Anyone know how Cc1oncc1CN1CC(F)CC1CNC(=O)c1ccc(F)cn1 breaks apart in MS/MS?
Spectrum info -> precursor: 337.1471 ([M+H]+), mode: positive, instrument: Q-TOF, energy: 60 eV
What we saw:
67.043:4 68.050:5 76.019:6 80.050:14 82.066:34 96.025:100 102.072:57 114.036:3 124.020:24 225.084:5
CCS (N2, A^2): 175.0
